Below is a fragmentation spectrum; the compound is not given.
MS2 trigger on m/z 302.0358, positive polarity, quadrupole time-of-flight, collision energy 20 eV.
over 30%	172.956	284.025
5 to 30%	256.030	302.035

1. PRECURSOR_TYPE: [M+H]+
2. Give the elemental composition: C13H13Cl2NO3
3. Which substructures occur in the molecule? carboxylic acid; amide; benzene ring; piperidine; aryl chloride
4. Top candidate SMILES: O=C(O)C1CCCN(C(=O)c2c(Cl)cccc2Cl)C1
